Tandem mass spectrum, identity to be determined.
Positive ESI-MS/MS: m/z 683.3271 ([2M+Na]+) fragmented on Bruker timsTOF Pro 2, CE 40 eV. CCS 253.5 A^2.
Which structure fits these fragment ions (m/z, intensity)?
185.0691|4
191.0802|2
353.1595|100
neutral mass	330.1692
formula	C17H22N4O3
smiles	CCc1cccc(C(=O)N2CC(N3CC(C(=O)NC)CC3=O)C2)n1
